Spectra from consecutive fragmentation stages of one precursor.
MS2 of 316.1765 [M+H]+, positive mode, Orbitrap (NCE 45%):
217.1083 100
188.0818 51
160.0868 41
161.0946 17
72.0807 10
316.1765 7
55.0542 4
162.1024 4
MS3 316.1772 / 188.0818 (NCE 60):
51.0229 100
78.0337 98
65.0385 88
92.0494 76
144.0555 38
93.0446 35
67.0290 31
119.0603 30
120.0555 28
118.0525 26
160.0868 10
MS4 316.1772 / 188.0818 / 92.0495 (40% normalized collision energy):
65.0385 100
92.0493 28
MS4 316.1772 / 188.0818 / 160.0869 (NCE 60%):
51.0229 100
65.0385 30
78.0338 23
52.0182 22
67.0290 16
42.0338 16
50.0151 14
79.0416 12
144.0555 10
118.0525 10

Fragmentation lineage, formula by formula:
C16H22N5O2+, minus C6H12N2O gives C10H10N3O+, minus C4H4N2O gives C6H6N+
C16H22N5O2+, minus C6H12N2O gives C10H10N3O+, minus CO gives C9H10N3+
What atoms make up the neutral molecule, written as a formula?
C16H21N5O2
Structure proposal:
C1(=O)CN(C(=O)c2cc(C)nc3c2c(C)nn3C)C(C)(C)CN1
